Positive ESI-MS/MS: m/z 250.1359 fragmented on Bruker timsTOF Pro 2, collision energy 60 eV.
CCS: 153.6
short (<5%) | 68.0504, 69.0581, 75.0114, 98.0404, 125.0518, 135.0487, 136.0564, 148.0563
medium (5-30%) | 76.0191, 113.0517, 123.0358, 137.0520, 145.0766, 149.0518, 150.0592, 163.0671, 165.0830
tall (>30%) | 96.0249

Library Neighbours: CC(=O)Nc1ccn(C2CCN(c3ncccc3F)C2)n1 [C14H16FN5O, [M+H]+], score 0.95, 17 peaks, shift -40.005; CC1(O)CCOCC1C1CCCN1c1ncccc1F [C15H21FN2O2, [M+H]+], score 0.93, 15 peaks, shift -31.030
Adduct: [M+H]+
Formula: C13H16FN3O
Rdbe: 7
Smiles: c1(N2CCCC2C(=O)NC2CC2)ncccc1F
